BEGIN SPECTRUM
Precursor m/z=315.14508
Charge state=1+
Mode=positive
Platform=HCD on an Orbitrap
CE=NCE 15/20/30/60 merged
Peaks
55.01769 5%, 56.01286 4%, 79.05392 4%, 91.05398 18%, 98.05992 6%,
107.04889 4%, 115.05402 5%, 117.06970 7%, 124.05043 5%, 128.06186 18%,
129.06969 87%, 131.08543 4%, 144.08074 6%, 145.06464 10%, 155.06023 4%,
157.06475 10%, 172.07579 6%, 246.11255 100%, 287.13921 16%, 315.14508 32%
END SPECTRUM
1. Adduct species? [M+H]+
2. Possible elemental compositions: C16H18N4O3 (-0.3 ppm), C9H24ClN6O2P (-2.8 ppm), C10H24Cl2N6O (-3.4 ppm), C11H18F4N4O2 (+3.9 ppm), C13H19FN4O4 (-3.9 ppm); 21 CHNOPSFCl formulas within 5 ppm
3. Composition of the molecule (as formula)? C16H18N4O3
4. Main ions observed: 246.11255 C14H16NO3+, 157.06475 C11H9O+, 129.06969 C10H9+, 128.06186 C10H8+, 91.05398 C7H7+
5. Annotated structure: C(Cn1ccnn1)C(=O)N1CC(C(=O)O)C(c2ccccc2)C1
6. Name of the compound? rac-(3R,4S)-4-phenyl-1-[3-(1H-1,2,3-triazol-1-yl)propanoyl]pyrrolidine-3-carboxylic acid
